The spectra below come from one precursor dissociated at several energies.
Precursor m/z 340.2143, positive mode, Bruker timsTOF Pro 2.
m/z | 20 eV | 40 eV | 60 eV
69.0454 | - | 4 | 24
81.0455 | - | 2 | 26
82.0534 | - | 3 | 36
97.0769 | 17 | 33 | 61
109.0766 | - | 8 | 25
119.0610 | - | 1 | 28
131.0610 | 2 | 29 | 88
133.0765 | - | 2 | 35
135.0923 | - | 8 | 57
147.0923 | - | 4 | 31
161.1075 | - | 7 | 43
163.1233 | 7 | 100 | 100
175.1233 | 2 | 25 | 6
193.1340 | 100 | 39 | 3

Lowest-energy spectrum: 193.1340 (C11H17N2O+) on top. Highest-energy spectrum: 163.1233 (C10H15N2+) on top.
Which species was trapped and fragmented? [M+H]+. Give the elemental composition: C19H25N5O. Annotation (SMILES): CCn1ccnc1C(NCc1ccc2cn[nH]c2c1)C1CCOCC1.
